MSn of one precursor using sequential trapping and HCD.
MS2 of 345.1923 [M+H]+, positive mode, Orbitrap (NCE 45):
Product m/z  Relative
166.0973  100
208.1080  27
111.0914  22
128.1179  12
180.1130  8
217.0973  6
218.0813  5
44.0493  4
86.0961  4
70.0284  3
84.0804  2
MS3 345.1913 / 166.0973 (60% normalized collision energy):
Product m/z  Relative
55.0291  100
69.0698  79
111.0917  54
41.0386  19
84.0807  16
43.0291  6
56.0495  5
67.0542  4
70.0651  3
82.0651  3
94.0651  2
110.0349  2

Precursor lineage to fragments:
C18H25N4O3+, minus C10H13NO2 gives C8H12N3O+
Question: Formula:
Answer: C18H24N4O3
Question: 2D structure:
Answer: CCOc1ccc(NC(=O)C2CC(=O)NC(N3CCCCC3)=N2)cc1
